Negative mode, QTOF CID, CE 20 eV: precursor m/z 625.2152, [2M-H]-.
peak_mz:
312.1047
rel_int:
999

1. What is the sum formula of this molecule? C18H16FNO3
